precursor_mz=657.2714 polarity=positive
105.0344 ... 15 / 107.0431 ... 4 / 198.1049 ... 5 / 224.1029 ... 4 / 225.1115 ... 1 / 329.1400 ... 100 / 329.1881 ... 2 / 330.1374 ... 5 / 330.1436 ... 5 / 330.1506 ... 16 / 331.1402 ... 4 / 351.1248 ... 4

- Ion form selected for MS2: [2M+H]+
- Top-ranked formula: C20H16N4O
- Precursor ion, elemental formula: C40H33N8O2+
- Note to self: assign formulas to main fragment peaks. 329.1400 C20H17N4O+; 105.0344 C7H5O+
- Deduced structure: Cc1ccc(-c2nc3ncccn3c2NC(=O)c2ccccc2)cc1
- Which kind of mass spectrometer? Bruker timsTOF Pro 2
- Collision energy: 60 eV
- CCS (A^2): 251.9
